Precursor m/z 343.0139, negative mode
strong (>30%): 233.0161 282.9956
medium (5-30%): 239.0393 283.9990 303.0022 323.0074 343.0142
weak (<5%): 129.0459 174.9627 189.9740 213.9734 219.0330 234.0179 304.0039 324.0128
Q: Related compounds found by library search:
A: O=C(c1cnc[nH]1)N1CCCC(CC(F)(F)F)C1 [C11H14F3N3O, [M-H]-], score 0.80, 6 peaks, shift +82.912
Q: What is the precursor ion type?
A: [M-H]-
Q: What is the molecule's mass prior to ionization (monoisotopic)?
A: 344.0209
Q: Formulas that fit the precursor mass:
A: C11H12ClF3N2O3S (+0.7 ppm), C17H4F4N2O2 (+0.8 ppm), C12H11ClFN4O3P (-8.6 ppm), C9H14FN2O7PS (-9.2 ppm); 140 CHNOPSFCl formulas within 10 ppm
Q: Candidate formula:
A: C11H12ClF3N2O3S
Q: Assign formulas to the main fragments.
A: 323.0074 C11H10ClF2N2O3S-, 303.0022 C11H9ClFN2O3S-, 282.9956 C11H8ClN2O3S-, 233.0161 C8H10ClN2O2S-, 189.9740 C6H5ClNO2S-
Q: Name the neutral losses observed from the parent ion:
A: FH (hydrogen fluoride) to 323.0074
Q: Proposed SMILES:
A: O=C(CC(F)(F)F)NCCNS(=O)(=O)c1cccc(Cl)c1
Q: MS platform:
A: Bruker timsTOF Pro 2
Q: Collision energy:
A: 20 eV
Q: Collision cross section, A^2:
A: 170.9
